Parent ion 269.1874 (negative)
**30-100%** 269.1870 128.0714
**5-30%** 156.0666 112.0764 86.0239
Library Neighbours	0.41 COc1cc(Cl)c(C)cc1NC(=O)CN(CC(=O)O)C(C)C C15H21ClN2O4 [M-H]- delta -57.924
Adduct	[M-H]-
Candidate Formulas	C14H26N2O3 (+1.2 ppm), C12H23FN6 (-7.9 ppm), C14H26F4 (-8.8 ppm); 4 CHNOPSFCl formulas within 10 ppm
Formula	C14H26N2O3
Fragments	156.0666 C7H10NO3-, 128.0714 C6H10NO2-, 112.0764 C6H10NO-, 86.0239 C3H4NO2-
Groups	carboxylic acid, amide, tertiary amine, piperidine
Smiles	CCCN(CC(=O)O)CC(=O)N1CC(C)CC(C)C1
Instrument	Bruker timsTOF Pro 2
Collision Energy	20 eV
Ccs	179.9
